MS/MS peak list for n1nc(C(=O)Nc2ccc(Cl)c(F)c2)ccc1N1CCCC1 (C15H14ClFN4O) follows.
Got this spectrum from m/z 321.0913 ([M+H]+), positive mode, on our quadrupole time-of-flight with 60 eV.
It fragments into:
mz,intensity
77.0385,9
78.0340,8
79.0292,15
81.0449,13
91.0546,6
95.0607,17
109.0326,13
116.9905,48
120.0815,10
144.0017,100
Ion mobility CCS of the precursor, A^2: 180.4
